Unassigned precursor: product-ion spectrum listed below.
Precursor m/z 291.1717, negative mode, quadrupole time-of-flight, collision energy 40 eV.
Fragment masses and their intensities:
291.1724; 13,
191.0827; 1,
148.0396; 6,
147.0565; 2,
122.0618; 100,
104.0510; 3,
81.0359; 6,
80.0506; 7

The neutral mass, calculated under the [M-H]- assumption, is 291.1717 + 1.0073 = 292.1790 Da.
Entry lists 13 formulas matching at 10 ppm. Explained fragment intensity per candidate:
C16H24N2O3 +1.0 ppm, 100%
C10H25N6O2P +4.5 ppm, 96%
C9H21FN8O2 +6.3 ppm, 96%
C14H23F3N2O +9.3 ppm, 95%
Fragments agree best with C16H24N2O3, which has 6 rings plus double bonds and a +1.0 ppm error.
Consistent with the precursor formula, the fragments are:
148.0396 C8H6NO2-, loss of C8H17NO
122.0618 C7H8NO-, loss of C9H15NO2
81.0359 C5H5O-, loss of C11H18N2O2
80.0506 C5H6N-, loss of C11H17NO3
Substructure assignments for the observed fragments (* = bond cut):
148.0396 *C(=O)c1c(C)cc(C)[nH]c1=O
122.0618 *c1c(C)cc(C)[nH]c1=O
Best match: Cc1cc(C)c(C(=O)NC(C)CCC2CCCO2)c(=O)[nH]1 [C16H24N2O3]
